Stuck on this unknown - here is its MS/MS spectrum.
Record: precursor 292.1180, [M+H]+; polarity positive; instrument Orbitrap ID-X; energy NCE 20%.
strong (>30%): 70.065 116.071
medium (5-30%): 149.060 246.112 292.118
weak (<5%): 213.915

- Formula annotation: C15H17NO5
- SMILES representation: C1CC(C(=O)O)N(C(=O)Cc2ccc3c(c2)OCCO3)C1
